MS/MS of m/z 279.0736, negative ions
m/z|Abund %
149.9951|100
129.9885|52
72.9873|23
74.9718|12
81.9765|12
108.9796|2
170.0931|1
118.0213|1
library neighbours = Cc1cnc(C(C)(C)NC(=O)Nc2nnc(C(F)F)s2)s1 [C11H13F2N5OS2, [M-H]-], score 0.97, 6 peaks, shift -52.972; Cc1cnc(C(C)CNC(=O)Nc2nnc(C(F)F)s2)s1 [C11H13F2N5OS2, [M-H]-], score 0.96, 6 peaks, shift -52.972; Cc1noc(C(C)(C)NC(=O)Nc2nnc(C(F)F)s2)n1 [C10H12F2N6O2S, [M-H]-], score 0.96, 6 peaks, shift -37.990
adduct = [M-H]-
formula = C9H14F2N4O2S
precursor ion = C9H13F2N4O2S-
groups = alcohol, urea
smiles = CC(C)C(O)CNC(=O)Nc1nnc(C(F)F)s1
name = 1-[5-(difluoromethyl)-1,3,4-thiadiazol-2-yl]-3-(2-hydroxy-3-methylbutyl)urea
instrument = Bruker timsTOF Pro 2
collision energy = 40 eV
ccs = 160.6
